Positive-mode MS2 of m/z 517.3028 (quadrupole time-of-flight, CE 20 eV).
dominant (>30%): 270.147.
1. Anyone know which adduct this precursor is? [2M+Na]+
2. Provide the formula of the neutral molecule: C15H21NO2
3. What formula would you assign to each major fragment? 270.147 C15H21NNaO2+
